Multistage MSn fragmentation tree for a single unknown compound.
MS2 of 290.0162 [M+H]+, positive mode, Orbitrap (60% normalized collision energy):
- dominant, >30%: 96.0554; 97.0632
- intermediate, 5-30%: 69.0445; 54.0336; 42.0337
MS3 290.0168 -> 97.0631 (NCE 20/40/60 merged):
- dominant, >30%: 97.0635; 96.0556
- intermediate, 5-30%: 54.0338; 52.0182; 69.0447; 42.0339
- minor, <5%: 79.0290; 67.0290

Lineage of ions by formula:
C10H10ClFN3O2S+ -(C6H3ClFO2S)-> C4H7N3+
1. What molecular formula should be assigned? C10H9ClFN3O2S
2. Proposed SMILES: Cn1ccc(NS(=O)(=O)c2cccc(Cl)c2F)n1
3. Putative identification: 3-chloro-2-fluoro-N-(1-methyl-1H-pyrazol-3-yl)benzene-1-sulfonamide
